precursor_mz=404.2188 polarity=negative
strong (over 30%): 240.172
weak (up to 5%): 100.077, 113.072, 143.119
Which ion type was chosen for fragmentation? [M+HCOO]-
Formulas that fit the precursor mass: C20H29N3O3 (-0.8 ppm), C12H31ClFN7O2 (-1.6 ppm), C15H32F3N3OS (-3.4 ppm); 26 CHNOPSFCl formulas within 10 ppm
Proposed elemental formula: C20H29N3O3
Exercise: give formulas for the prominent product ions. 240.172 C12H22N3O2-; 143.119 C7H15N2O-; 113.072 C5H9N2O-
To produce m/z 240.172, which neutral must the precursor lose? C9H8O3
Translate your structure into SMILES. CC(C)(C)C(=O)NCCNC(=O)C1CCCN1C(=O)Cc1ccccc1
Which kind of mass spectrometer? Bruker timsTOF Pro 2
Energy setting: 40 eV
CCS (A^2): 199.9
